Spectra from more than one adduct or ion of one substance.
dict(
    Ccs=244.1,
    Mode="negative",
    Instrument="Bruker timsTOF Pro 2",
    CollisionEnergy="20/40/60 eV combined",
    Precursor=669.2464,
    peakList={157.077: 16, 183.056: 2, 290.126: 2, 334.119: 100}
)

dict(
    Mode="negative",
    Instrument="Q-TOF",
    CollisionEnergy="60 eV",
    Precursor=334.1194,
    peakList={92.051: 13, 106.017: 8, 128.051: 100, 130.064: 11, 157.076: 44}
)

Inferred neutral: 335.1268 from 669.2464 as [2M-H]-, 335.1267 from 334.1194 as [M-H]-
{"formula": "C19H17N3O3", "fragments": "from the [M-H]- precursor, 157.076 C10H9N2-, 128.051 C9H6N-, 106.017 C5H2N2O-", "smiles": "O=C(Cc1cnn(-c2ccccc2)c1)NCc1cccc(C(=O)O)c1", "name": "3-{[2-(1-phenyl-1H-pyrazol-4-yl)acetamido]methyl}benzoic acid"}
